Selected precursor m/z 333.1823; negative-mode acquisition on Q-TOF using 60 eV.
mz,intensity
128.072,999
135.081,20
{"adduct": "[M-H]-", "candidate_formulas": "C18H26N2O4 (+1.0 ppm), C16H28F2N2OS (+1.6 ppm), C11H23F5N6 (-2.6 ppm); 28 CHNOPSFCl formulas within 10 ppm", "formula": "C18H26N2O4", "precursor_ion": "C18H25N2O4-", "fragments": "128.072 C6H10NO2-", "groups": "carboxylic acid, urea, benzene ring, piperidine", "smiles": "CC(C)c1ccccc1OCCNC(=O)N1CCCC(C(=O)O)C1"}
